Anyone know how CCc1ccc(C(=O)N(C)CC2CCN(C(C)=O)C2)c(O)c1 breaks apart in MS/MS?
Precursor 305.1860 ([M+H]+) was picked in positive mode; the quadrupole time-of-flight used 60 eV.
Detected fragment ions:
mz;Rel. Int.
77.0391;70
82.0655;2
84.0813;36
91.0546;47
93.0704;8
103.0548;37
105.0342;4
106.0415;11
115.1232;9
121.0653;4
134.0365;19
149.0600;100
CCS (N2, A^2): 172.9
